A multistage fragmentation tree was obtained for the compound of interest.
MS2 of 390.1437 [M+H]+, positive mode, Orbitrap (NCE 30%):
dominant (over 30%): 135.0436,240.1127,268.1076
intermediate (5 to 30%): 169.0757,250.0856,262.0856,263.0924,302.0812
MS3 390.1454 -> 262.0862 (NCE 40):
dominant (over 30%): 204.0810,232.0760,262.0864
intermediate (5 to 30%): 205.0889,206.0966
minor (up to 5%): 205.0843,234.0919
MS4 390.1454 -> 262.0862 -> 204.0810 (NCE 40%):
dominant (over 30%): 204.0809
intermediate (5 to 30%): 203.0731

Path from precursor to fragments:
C22H20N3O4+ -(C5H8N2O2)-> C17H12NO2+ -(C2H2O2)-> C15H10N+
FORMULA: C22H19N3O4
CLASS: Indoles and derivatives / Pyridoindoles
SMILES: CN1CC(=O)N2C(Cc3c([nH]c4ccccc34)C2c2ccc3c(c2)OCO3)C1=O
NAME: Tadalafil
